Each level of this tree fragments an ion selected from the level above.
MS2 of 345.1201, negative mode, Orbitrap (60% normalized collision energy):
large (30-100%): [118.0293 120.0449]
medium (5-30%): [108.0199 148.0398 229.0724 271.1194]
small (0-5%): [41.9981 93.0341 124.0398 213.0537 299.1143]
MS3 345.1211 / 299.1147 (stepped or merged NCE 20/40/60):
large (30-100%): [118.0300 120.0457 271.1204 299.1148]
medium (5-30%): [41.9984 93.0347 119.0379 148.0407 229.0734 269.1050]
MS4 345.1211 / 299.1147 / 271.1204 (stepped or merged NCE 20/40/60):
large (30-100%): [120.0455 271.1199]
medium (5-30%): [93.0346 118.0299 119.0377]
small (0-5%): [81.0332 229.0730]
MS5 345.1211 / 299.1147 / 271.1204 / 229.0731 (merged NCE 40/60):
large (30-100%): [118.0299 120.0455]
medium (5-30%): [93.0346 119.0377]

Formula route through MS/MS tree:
C16H17N4O5-, minus CH2O2 gives C15H15N4O3-, minus CO gives C14H15N4O2-, minus C3H6 gives C11H9N4O2-
Ion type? [M+HCOO]-. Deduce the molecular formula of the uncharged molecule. C15H16N4O3. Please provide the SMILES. CC(C)n1cc(NC(=O)c2ccc3c(c2)NC(=O)CO3)cn1.
